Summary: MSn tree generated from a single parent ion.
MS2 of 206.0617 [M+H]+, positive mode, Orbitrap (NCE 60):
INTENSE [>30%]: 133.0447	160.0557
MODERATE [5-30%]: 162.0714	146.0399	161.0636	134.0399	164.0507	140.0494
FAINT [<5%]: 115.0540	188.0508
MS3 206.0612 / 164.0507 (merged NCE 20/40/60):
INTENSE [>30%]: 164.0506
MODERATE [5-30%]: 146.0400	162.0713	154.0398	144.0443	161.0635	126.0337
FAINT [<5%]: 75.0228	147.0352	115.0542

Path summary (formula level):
C11H9FNO2+, minus C2H2O gives C9H7FNO+
- Formula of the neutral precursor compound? C11H8FNO2
- What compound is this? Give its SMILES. Cc1nc2cc(F)ccc2cc1C(=O)O
- State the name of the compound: 7-fluoro-2-methylquinoline-3-carboxylic acid
